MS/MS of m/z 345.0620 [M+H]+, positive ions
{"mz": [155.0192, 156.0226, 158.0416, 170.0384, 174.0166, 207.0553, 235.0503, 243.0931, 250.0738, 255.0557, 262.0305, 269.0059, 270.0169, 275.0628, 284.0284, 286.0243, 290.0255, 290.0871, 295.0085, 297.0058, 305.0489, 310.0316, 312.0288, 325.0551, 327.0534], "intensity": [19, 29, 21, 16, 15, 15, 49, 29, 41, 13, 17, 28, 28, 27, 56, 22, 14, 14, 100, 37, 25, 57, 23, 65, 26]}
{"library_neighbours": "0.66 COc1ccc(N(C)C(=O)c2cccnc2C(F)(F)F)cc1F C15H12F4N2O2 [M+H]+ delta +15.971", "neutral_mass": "344.0539", "formula": "C15H12ClF3N2O2", "fragments": "325.0551 C15H12ClF2N2O2+, 310.0316 C14H9ClF2N2O2+, 305.0489 C15H11ClFN2O2+, 295.0085 C13H6ClF2N2O2+, 275.0628 C14H9F2N2O2+", "groups": "amide; methoxy; benzene ring; pyridine; trifluoromethyl; aryl chloride", "name": "N-(3-chloro-4-methoxyphenyl)-N-methyl-2-(trifluoromethyl)pyridine-3-carboxamide", "smiles": "COc1ccc(N(C)C(=O)c2cccnc2C(F)(F)F)cc1Cl", "instrument": "Bruker timsTOF Pro 2", "collision_energy": "40 eV", "ccs": "171.0"}
